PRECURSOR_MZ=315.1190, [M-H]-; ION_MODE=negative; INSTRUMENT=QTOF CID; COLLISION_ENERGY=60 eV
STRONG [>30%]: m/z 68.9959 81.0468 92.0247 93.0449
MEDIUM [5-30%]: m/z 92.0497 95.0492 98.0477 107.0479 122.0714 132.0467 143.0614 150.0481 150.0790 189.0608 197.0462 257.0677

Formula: C12H15F3N6O
Groups: amide; aniline nitrogen; trifluoromethyl
Smiles: n1nc2n(n1)CC(C(=O)NC(C1CC1)C(F)(F)F)=C(C)N2C
